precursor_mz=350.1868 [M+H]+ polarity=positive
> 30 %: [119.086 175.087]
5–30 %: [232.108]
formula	C21H23N3O2
rdbe	12
groups	urea; benzene ring
smiles	Cc1ccc(C(C)N(C)C(=O)NCc2cc(-c3ccccc3)on2)cc1
instrument	Orbitrap ID-X
collision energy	NCE 15
